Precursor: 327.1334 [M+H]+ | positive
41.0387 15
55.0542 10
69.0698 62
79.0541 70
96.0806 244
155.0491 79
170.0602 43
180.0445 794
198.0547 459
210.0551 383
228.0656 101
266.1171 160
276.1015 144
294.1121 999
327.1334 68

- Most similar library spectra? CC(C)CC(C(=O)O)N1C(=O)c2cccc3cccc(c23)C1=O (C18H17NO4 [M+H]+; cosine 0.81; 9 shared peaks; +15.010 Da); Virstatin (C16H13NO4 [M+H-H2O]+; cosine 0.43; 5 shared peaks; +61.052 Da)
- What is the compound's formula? C18H18N2O4
- Based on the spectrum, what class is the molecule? Isoquinolines and derivatives / Isoquinolones and derivatives
- Give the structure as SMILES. O=C(CCCCCN1C(=O)c2cccc3cccc(c23)C1=O)NO
- Record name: scriptaid
- MS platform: Orbitrap ID-X
- Which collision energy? NCE 15/20/60 merged
